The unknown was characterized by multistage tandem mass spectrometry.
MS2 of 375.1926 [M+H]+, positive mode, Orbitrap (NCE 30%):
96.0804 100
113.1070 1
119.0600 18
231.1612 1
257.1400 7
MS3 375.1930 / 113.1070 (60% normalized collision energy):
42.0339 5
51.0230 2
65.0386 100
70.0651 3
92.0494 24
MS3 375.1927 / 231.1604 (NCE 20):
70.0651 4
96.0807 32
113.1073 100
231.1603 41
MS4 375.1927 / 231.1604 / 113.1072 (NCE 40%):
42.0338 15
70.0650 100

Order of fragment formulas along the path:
C21H23N6O+, minus C15H10N4O gives C6H13N2+
C21H23N6O+, minus C8H4N2O gives C13H19N4+, minus C7H6N2 gives C6H13N2+
Formula	C21H22N6O
Name	Glasdegib
Smiles	CN1CCC(NC(=O)Nc2ccc(C#N)cc2)CC1c1nc2ccccc2[nH]1
